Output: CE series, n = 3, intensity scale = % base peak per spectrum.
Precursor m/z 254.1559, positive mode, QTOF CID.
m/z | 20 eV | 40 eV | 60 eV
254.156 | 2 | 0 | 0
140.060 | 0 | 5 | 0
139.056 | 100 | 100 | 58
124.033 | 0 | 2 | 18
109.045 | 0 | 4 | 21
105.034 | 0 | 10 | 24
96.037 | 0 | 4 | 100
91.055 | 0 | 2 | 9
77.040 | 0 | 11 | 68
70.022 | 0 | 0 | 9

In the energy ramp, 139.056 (C8H8FO+) starts as the base peak and 96.037 (C6H5F+) ends as it.
{"adduct": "[M+H]+", "formula": "C14H20FNO2", "smiles": "O1CCCC1C(C)NCc1ccc(OC)c(F)c1"}
